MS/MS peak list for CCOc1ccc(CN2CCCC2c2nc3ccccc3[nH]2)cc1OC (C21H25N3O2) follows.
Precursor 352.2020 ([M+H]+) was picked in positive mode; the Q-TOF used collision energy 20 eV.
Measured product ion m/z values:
137.060(11);165.092(100);234.150(22);352.202(9)
Collision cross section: 181.7
